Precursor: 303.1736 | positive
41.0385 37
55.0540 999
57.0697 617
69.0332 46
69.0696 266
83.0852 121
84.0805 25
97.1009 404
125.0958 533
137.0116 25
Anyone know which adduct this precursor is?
[M+H]+
What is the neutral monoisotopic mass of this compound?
302.1664
Formulas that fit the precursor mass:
C14H26N2O3S (-0.3 ppm), C17H22F4 (+1.9 ppm), C14H23F5O (-1.9 ppm), C9H21F3N6O2 (-4.9 ppm); 10 CHNOPSFCl formulas within 5 ppm
Formula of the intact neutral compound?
C14H26N2O3S
Inferred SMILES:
CC1(C)C(C(=O)NCC2CCN(S(C)(=O)=O)C2)C1(C)C
Instrument:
Orbitrap ID-X
Energy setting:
NCE 60%
